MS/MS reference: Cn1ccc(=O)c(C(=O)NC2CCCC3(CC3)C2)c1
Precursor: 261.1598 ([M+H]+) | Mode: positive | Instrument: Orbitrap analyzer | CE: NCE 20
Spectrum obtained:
```text
{261.1598, 10}
{153.0658, 100}
{135.0553, 2}
{109.1012, 35}
{67.0542, 10}
```
